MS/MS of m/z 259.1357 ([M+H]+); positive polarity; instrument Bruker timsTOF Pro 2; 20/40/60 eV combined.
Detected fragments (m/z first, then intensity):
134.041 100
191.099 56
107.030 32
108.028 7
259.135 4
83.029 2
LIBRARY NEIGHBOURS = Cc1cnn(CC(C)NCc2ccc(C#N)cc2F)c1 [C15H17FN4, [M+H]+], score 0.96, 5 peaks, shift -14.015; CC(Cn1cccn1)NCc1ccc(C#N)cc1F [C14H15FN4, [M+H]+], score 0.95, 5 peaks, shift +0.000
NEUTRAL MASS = 258.1281
FORMULA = C14H15FN4
FRAGMENTS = 191.099 C11H12FN2+, 134.041 C8H5FN+, 107.030 C7H4F+
SMILES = CC(Cn1cccn1)NCc1cc(C#N)ccc1F
